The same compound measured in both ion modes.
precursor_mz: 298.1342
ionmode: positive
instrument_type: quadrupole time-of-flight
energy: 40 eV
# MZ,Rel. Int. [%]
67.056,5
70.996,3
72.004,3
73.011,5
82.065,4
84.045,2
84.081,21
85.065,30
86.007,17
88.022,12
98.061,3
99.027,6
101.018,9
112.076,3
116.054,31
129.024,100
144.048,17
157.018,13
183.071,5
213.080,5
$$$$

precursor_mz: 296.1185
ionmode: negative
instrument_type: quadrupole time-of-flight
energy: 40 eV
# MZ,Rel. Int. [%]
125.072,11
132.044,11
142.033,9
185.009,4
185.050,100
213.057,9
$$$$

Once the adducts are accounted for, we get 297.1269 from 298.1342 as [M+H]+; 297.1258 from 296.1185 as [M-H]-.
Q: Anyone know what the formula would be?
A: C12H19N5O2S
Q: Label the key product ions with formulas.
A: from the [M+H]+ precursor, 129.024 C3H5N4S+, 116.054 C5H10NS+, 86.007 C3H4NS+, 85.065 C5H9O+, 84.081 C5H10N+
Q: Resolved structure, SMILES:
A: CC(Sc1nnnn1C1CCOCC1)C(=O)NC1CC1
